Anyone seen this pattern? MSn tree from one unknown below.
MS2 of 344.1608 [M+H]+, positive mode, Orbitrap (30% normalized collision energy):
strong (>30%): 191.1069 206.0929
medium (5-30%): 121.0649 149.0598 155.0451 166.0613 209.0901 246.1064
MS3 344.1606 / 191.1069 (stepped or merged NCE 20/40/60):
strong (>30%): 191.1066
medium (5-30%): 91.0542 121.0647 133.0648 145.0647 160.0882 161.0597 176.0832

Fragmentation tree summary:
C18H22N3O4+, minus C6H7N3O2 gives C12H15O2+
formula	C18H21N3O4
smiles	COc1ccc(OC)c(C2CCCN2C(=O)c2ccnc(OC)n2)c1
name	4-[2-(2,5-dimethoxyphenyl)pyrrolidine-1-carbonyl]-2-methoxypyrimidine
